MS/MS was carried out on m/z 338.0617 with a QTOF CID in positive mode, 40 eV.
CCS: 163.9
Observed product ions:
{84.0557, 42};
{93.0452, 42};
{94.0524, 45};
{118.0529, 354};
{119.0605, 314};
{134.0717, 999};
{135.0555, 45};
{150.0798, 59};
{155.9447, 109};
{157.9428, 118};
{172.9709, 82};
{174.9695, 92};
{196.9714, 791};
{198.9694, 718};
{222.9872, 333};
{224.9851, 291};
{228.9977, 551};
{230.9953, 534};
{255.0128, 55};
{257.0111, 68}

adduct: [M+H]+
formula: C13H16BrN5O
groups: methoxy; aniline nitrogen; pyridine; pyrrolidine; aryl bromide
smiles: COC1CC(c2nc(C)n[nH]2)N(c2ncccc2Br)C1
